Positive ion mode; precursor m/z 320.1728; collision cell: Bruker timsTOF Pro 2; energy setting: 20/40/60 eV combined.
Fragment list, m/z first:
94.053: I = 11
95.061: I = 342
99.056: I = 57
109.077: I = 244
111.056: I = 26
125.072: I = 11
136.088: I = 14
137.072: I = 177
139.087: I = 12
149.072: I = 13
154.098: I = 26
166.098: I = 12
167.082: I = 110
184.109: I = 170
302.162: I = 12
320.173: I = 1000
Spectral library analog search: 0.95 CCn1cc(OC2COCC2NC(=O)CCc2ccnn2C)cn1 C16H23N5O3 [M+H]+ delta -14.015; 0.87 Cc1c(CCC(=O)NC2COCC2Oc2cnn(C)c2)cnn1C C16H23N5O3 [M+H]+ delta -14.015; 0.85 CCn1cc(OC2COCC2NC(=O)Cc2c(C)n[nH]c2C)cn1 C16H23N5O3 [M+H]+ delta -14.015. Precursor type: [M+H]+. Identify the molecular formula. C15H21N5O3. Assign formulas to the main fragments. 184.109 C8H14N3O2+; 167.082 C8H11N2O2+; 137.072 C7H9N2O+; 109.077 C6H9N2+; 99.056 C4H7N2O+; 95.061 C5H7N2+. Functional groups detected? amide; pyrazole. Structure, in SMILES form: c1cc(CCC(=O)NC2COCC2Oc2cnn(C)c2)n(C)n1.
